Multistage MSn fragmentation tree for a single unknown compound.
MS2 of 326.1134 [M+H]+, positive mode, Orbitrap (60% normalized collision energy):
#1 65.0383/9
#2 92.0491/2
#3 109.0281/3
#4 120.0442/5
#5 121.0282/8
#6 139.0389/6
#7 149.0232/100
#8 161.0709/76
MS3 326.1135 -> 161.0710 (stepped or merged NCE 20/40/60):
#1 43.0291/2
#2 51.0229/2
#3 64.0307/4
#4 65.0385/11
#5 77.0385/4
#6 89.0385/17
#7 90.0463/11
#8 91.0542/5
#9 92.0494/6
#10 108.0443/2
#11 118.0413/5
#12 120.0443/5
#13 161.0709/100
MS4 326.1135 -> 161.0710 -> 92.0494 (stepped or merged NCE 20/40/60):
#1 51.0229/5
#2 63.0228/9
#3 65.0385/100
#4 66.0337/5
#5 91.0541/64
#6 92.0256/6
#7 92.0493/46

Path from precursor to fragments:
C17H16N3O4+ -(C8H7NO3)-> C9H9N2O+ -(C3H3NO)-> C6H6N+
{"formula": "C17H15N3O4", "smiles": "Cn1nc(CNC(=O)c2ccc3c(c2)OCO3)cc1-c1ccco1"}
